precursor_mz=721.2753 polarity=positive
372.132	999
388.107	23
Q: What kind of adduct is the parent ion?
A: [2M+Na]+
Q: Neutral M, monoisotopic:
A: 349.1426
Q: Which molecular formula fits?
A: C20H19N3O3
Q: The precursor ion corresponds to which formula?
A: C40H38N6NaO6+
Q: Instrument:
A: Bruker timsTOF Pro 2
Q: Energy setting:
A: 20 eV
Q: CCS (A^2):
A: 258.2
